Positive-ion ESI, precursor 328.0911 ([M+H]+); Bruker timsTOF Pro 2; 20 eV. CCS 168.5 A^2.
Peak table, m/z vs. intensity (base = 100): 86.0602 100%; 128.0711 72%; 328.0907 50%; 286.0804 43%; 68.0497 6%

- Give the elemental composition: C14H12F3N3O3
- Major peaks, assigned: 286.0804 C12H11F3N3O2+; 128.0711 C6H10NO2+; 86.0602 C4H8NO+; 68.0497 C4H6N+
- What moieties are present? amide, alcohol, benzene ring, pyrrolidine, aryl fluoride
- SMILES: CC(=O)N1CC(O)CC1c1nc(-c2cc(F)c(F)c(F)c2)no1
